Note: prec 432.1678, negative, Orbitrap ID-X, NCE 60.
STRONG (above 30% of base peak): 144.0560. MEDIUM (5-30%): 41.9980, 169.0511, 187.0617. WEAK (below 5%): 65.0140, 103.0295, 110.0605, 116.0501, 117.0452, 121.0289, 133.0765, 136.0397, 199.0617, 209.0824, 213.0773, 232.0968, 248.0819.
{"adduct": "[M-H]-", "formula": "C23H23N5O4", "smiles": "O=C(NCc1ccc2c(c1)OCO2)C1CCCN(C(=O)c2cc(-c3ccncc3)n[nH]2)C1", "name": "N-[(2H-1,3-BENZODIOXOL-5-YL)METHYL]-1-[5-(PYRIDIN-4-YL)-1H-PYRAZOLE-3-CARBONYL]PIPERIDINE-3-CARBOXAMIDE"}
